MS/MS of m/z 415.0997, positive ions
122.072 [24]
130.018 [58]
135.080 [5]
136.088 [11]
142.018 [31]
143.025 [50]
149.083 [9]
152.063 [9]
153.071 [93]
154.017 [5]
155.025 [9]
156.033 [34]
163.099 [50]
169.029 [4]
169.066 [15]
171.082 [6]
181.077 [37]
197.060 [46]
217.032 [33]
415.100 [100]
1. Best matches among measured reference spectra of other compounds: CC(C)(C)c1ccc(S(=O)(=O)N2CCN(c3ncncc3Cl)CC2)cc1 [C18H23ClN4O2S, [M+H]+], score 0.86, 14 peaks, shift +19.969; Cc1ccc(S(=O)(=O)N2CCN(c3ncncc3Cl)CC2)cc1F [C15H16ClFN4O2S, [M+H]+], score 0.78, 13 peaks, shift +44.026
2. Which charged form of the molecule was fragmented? [M+H]+
3. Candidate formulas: C11H21F3N2O9S (+1.1 ppm), C20H19ClN4O2S (+1.7 ppm), C12H14F4N6O6 (+3.2 ppm), C15H21F2O9P (+8.0 ppm), C22H22O4S2 (-8.5 ppm); 255 CHNOPSFCl formulas within 10 ppm
4. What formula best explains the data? C20H19ClN4O2S
5. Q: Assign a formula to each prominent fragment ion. 217.032 C12H9O2S+; 156.033 C6H7ClN3+; 154.017 C6H5ClN3+; 153.071 C12H9+; 152.063 C12H8+; 142.018 C5H5ClN3+; 130.018 C4H5ClN3+
6. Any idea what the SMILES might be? O=S(=O)(c1ccc(-c2ccccc2)cc1)N1CCN(c2ncncc2Cl)CC1
7. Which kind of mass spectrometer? Bruker timsTOF Pro 2
8. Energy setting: 40 eV
9. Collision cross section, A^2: 199.5
